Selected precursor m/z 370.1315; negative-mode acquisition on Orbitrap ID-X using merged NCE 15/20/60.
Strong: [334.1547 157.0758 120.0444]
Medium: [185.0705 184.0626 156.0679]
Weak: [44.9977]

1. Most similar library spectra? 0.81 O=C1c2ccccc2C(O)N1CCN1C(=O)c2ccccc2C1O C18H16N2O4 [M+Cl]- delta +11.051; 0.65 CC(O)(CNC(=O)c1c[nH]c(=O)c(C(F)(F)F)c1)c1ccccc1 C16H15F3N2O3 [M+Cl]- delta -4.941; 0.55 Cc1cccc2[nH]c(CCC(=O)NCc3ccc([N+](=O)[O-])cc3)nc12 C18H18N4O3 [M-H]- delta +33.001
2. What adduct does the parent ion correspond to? [M+Cl]-
3. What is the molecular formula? C20H21N3O2
4. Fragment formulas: 334.1547 C20H20N3O2-; 185.0705 C11H9N2O-; 184.0626 C11H8N2O-; 157.0758 C10H9N2-; 156.0679 C10H8N2-; 120.0444 C7H6NO-
5. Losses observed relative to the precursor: ClH (hydrogen chloride) to 334.1547
6. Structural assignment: CCOc1ccc(N2CC(c3nc4ccc(C)cc4[nH]3)CC2=O)cc1
